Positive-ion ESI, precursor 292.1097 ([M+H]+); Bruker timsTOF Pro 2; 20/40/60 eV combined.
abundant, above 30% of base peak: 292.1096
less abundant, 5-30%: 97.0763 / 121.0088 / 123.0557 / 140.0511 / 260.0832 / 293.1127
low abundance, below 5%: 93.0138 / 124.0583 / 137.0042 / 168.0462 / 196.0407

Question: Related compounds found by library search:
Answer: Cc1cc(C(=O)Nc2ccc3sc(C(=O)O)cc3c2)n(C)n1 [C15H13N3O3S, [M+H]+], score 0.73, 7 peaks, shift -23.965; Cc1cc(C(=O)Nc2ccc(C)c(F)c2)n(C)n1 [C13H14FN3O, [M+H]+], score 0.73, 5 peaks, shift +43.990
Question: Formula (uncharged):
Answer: C14H14FN3O3
Question: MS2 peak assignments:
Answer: 140.0511 C7H7FNO+, 123.0557 C6H7N2O+, 97.0763 C5H9N2+
Question: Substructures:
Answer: ester; amide; methoxy; benzene ring; pyrazole; aryl fluoride
Question: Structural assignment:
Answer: c1cc(NC(=O)c2cc(C)nn2C)cc(F)c1C(=O)OC
Question: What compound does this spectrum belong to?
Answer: methyl 4-(1,3-dimethyl-1H-pyrazole-5-amido)-2-fluorobenzoate
